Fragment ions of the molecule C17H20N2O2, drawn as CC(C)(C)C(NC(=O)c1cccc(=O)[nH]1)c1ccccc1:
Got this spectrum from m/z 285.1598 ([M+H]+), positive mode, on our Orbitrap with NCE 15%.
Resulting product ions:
{139.0498 [1.00] <C6H7N2O2+>; 147.1164 [0.94] <C11H15+>; 105.0695 [0.40]; 91.0538 [0.24] <C7H7+>}
